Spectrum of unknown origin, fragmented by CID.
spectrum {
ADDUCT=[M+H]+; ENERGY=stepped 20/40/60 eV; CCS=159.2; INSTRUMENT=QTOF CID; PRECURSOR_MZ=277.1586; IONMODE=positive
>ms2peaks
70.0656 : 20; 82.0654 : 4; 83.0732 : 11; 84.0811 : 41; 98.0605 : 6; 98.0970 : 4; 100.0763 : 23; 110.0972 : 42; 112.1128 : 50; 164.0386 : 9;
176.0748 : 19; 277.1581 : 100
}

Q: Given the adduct [M+H]+, what is the neutral mass? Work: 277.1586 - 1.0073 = 276.1513 Da.
formula_candidates=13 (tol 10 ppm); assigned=C12H24N2O3S; error=+2.0 ppm; rdbe=2
So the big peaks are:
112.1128 C7H14N+, loss of C5H11NO3S
110.0972 C7H12N+, loss of C5H13NO3S
100.0763 C5H10NO+, loss of C7H15NO2S
84.0811 C5H10N+, loss of C7H15NO3S
70.0656 C4H8N+, loss of C8H17NO3S
Likely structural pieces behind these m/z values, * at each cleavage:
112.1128 *N1CCCCCCC1
110.0972 *N1CCCCCCC1
100.0763 *N1CCOC(C)C1
The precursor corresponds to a C12H24N2O3S species with structure CC1CN(S(=O)(=O)N2CCCCCCC2)CCO1.
